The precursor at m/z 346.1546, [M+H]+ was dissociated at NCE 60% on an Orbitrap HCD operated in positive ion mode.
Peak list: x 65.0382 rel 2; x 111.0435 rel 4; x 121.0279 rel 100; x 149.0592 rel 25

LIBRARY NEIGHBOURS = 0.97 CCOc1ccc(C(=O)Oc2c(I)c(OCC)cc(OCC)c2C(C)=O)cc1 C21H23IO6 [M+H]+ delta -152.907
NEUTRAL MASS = 345.1477
CANDIDATE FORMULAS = C21H19N3O2 (-1.2 ppm), C16H19F4N3O (+2.6 ppm), C15H30Cl2FNS (+3.8 ppm), C12H27NO8S (+4.6 ppm), C14H24FN5S2 (+4.7 ppm); 30 CHNOPSFCl formulas within 5 ppm
FORMULA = C21H19N3O2
FRAGMENTS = 149.0592 C9H9O2+, 121.0279 C7H5O2+
SMILES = CCOc1ccc(C(=O)NN=C(c2ccccc2)c2ccccn2)cc1
NAME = 4-ethoxy-N'-[phenyl(2-pyridinyl)methylene]benzohydrazide
